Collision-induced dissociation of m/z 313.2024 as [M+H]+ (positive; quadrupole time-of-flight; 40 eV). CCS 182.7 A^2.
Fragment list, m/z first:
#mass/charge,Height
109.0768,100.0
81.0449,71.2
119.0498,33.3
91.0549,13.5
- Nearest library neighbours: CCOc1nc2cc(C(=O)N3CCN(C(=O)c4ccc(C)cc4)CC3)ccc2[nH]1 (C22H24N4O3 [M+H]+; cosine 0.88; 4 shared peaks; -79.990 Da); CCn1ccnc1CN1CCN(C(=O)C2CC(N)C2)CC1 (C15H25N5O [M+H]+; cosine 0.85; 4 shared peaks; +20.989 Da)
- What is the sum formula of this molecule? C18H24N4O
- State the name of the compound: 1-[(1-ethyl-1H-pyrazol-5-yl)methyl]-4-(4-methylbenzoyl)piperazine
- Proposed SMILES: CCn1nccc1CN1CCN(C(=O)c2ccc(C)cc2)CC1
